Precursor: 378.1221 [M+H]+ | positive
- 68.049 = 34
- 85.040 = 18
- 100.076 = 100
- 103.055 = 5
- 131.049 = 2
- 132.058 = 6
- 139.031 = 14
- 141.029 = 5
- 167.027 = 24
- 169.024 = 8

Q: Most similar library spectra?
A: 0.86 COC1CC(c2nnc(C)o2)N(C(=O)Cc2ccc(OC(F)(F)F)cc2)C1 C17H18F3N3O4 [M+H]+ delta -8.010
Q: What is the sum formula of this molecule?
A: C18H20ClN3O4
Q: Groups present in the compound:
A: amide; methoxy; benzene ring; pyrrolidine; aryl chloride
Q: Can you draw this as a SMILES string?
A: COC1CC(c2nnc(C)o2)N(C(=O)C2COc3ccc(Cl)cc3C2)C1
Q: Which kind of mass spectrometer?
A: Bruker timsTOF Pro 2
Q: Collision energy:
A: 40 eV
Q: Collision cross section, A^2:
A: 180.1
